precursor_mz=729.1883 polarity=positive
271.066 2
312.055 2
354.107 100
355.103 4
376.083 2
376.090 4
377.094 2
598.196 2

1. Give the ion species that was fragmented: [2M+Na]+
2. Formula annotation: C16H14F3N3O3
3. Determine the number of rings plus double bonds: 10
4. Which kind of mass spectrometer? Bruker timsTOF Pro 2
5. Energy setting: 20 eV
6. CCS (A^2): 246.9
